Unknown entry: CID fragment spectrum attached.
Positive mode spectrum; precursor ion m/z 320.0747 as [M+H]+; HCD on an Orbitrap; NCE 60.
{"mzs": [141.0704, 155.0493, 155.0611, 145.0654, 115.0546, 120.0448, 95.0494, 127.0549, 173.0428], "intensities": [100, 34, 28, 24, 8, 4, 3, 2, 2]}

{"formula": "C19H13NO2S", "groups": "ketone, thioether, benzene ring", "smiles": "O=C(CSc1nc2ccccc2o1)c1ccc2ccccc2c1"}
